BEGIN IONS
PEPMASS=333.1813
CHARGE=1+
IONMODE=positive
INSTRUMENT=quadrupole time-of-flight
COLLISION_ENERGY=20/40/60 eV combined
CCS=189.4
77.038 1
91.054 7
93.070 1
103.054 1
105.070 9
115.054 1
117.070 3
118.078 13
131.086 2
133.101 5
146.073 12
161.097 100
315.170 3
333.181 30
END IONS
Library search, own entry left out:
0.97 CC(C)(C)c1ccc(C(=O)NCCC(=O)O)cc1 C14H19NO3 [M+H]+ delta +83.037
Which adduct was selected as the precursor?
[M+H-H2O]+
What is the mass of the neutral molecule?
350.1842
Which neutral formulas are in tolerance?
C18H26N2O5 (+1.2 ppm), C19H22N6O (-2.6 ppm), C19H27FN2OS (+5.1 ppm), C8H25ClF2N10O (-6.7 ppm), C11H26F4N6S (-8.5 ppm); 44 CHNOPSFCl formulas within 10 ppm
What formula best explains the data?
C18H26N2O5
Main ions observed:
161.097 C11H13O+; 146.073 C10H10O+; 133.101 C10H13+; 118.078 C9H10+; 117.070 C9H9+
Connectivity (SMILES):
CC(NC(=O)c1ccc(C(C)(C)C)cc1)C(=O)NC(C(=O)O)C(C)O
